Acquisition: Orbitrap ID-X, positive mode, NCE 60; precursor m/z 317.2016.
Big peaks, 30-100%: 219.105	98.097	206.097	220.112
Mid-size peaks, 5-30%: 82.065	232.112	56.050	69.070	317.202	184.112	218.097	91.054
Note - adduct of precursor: [M+H]+. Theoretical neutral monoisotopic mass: 316.1939. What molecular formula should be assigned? C22H24N2. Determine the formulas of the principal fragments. 219.105 C16H13N+, 206.097 C15H12N+, 98.097 C6H12N+. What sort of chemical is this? Quinolines and derivatives / Phenylquinolines. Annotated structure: c1ccc(-c2cc(CCC3CCNCC3)c3ccccc3n2)cc1. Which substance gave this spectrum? Pipequaline.
